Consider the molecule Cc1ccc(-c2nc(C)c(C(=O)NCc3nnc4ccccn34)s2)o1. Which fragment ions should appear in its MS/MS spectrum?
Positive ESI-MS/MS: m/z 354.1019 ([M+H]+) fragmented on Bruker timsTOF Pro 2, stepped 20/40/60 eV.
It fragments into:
strong (>30%): 206.0278 354.1029
medium (5-30%): 70.9954 120.0562 125.0061 132.0561 137.0062 178.0328 180.0429 208.0252 235.0544
weak (<5%): 78.0342
Collision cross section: 190.8
